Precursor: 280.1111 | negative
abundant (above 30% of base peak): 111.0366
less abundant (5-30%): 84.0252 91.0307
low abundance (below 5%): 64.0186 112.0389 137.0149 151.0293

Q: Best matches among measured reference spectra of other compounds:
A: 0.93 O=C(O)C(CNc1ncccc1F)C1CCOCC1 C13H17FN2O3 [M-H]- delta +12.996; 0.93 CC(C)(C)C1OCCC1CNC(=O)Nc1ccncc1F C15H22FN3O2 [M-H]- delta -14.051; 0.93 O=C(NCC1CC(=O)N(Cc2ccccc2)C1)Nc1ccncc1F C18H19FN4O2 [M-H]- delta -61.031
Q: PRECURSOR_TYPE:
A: [M-H]-
Q: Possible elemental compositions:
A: C13H16FN3O3 (+2.9 ppm), C12H21ClFNO3 (-3.6 ppm), C11H13F2N7 (-6.0 ppm); 22 CHNOPSFCl formulas within 10 ppm
Q: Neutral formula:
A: C13H16FN3O3
Q: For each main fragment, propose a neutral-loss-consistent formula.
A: 111.0366 C5H4FN2-; 91.0307 C5H3N2-
Q: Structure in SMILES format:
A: O=C(CN1CCCCC(O)C1=O)Nc1ccc(F)cn1
Q: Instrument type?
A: Bruker timsTOF Pro 2
Q: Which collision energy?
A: 60 eV
Q: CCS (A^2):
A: 164.2
